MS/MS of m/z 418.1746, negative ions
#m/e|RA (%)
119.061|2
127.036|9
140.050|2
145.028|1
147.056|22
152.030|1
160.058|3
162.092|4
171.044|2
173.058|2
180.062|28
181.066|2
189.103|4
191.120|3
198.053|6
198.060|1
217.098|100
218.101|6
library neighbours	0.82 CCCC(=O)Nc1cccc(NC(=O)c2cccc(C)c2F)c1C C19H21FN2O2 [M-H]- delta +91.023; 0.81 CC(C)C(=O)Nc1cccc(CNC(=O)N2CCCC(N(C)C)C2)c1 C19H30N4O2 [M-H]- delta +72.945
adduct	[M-H]-
formula	C22H24F3N3O2
fragments	217.098 C12H13N2O2-, 198.053 C10H7F3N-, 189.103 C11H13N2O-, 180.062 C10H8F2N-, 162.092 C10H12NO-, 147.056 C8H7N2O-, 127.036 C7H5F2-
groups	amide; urea; benzene ring; trifluoromethyl
smiles	CC(C)C(=O)Nc1cccc(CNC(=O)N2CCc3cccc(C(F)(F)F)c3C2)c1
name	N-{[3-(2-methylpropanamido)phenyl]methyl}-8-(trifluoromethyl)-1,2,3,4-tetrahydroisoquinoline-2-carboxamide
instrument	Bruker timsTOF Pro 2
collision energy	40 eV
ccs	196.8
